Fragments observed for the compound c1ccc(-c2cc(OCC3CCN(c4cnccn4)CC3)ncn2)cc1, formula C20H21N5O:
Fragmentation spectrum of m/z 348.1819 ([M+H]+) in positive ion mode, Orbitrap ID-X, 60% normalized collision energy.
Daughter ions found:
Large [> 30 %]: m/z 176.1183 [C10H14N3+]
Medium [5–30 %]: m/z 69.0695 [C5H9+], 108.0554 [C5H6N3+], 122.0711 [C6H8N3+]
Small [≤ 5 %]: m/z 81.0696 [C6H9+], 97.0393 [C4H5N2O+], 134.0711 [C7H8N3+], 148.0868 [C8H10N3+]
